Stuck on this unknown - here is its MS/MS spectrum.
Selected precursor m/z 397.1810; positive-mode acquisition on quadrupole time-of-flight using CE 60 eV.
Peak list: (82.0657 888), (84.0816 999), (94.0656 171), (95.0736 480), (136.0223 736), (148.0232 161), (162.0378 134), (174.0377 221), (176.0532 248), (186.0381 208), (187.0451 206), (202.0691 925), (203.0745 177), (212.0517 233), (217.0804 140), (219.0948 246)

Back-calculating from [M+H]+, 397.1810 - 1.0073 yields a neutral mass of 396.1737 Da.
How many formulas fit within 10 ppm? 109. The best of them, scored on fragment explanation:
C14H23F3N6O4 +1.1 ppm, 96%
C20H24N6OS +1.2 ppm, 96%
C17H25FN6O2S -1.6 ppm, 96%
The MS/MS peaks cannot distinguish C20H24N6OS from C14H23F3N6O4. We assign C20H24N6OS (+1.2 ppm error, RDBE 12).
Annotated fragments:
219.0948 C12H15N2S+, loss of C8H10N4O
202.0691 C12H12NS+, loss of C8H13N5O
176.0532 C10H10NS+, loss of C10H15N5O
136.0223 C7H6NS+, loss of C13H19N5O
95.0736 C6H9N+, loss of C14H16N5OS
84.0816 C5H10N+, loss of C15H15N5OS; tetrahydropyridinium (piperidine type)
82.0657 C5H8N+, loss of C15H17N5OS
The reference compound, O=C(c1cn(C2CCNCC2)nn1)N1CCC(c2nc3ccccc3s2)CC1, has the formula C20H24N6OS.
